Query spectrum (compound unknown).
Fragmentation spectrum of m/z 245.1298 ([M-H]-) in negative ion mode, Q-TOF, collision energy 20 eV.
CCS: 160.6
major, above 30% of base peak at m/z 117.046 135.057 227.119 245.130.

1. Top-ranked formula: C14H18N2O2
2. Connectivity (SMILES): NC(=O)c1ccccc1NC(=O)CC1CCCC1
